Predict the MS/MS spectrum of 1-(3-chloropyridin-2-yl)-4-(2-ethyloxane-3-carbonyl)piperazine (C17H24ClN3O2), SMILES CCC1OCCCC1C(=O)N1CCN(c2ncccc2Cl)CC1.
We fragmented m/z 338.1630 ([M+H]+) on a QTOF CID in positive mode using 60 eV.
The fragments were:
strong (>30%): 155.0380 [C7H8ClN2+]
medium (5-30%): 95.0862 [C7H11+] 111.9957 [C5H3ClN+] 119.0612 [C7H7N2+] 128.0270 129.0221 [C5H6ClN2+] 153.0218 [C7H6ClN2+] 181.0531 [C9H10ClN2+] 182.0494 [C8H9ClN3+]
weak (<5%): 71.0505 [C4H7O+] 154.0174 166.0296
